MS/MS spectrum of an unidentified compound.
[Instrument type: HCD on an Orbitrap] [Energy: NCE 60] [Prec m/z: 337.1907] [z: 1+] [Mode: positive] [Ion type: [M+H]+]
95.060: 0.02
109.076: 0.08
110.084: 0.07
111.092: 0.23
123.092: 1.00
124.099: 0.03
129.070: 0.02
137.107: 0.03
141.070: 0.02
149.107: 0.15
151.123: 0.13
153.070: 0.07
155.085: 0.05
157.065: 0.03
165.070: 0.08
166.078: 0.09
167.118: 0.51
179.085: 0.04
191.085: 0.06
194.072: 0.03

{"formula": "C21H24N2O2", "smiles": "Cc1nn(CC(O)COc2ccc(-c3ccccc3)cc2)c(C)c1C"}
